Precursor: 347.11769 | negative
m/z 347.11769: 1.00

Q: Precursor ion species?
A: [M-H]-
Q: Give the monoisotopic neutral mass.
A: 348.1256
Q: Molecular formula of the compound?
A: C16H20N4O3S
Q: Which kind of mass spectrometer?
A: Orbitrap ID-X
Q: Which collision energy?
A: merged NCE 20/30/60
